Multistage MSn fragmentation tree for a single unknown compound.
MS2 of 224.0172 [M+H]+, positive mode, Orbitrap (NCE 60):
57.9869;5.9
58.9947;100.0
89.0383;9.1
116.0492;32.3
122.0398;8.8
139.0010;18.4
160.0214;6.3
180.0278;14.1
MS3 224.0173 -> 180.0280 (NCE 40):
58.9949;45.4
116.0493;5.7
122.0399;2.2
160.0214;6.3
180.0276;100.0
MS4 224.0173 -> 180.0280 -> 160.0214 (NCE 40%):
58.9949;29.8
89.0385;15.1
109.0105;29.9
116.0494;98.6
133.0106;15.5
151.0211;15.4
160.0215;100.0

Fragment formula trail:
C10H7FNO2S+ -(CO2)-> C9H7FNS+ -(FH)-> C9H6NS+
FORMULA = C10H6FNO2S
NAME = 2-(2-fluorophenyl)-1,3-thiazole-5-carboxylic acid
SMILES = O=C(O)c1cnc(-c2ccccc2F)s1
